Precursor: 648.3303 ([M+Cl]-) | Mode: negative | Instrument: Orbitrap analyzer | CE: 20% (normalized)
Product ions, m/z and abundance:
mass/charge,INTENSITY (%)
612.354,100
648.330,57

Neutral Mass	613.3628
Formula	C36H47N5O4
Class	Amino acids, peptides, and analogues
Smiles	CC(C)(C)NC(=O)C1CN(Cc2cccnc2)CCN1CC(O)CC(Cc1ccccc1)C(=O)NC1c2ccccc2CC1O
Name	indinavir
